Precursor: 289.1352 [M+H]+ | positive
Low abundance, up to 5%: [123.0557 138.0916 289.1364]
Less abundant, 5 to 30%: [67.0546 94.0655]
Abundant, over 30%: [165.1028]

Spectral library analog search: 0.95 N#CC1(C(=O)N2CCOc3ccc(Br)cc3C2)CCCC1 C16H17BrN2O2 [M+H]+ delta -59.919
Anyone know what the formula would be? C16H17FN2O2
Proposed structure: N#CC1(C(=O)N2CCOc3c(F)cccc3C2)CCCC1
What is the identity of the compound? 1-(9-fluoro-2,3,4,5-tetrahydro-1,4-benzoxazepine-4-carbonyl)cyclopentane-1-carbonitrile
Instrument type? Bruker timsTOF Pro 2
CE: stepped 20/40/60 eV
CCS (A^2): 164.3
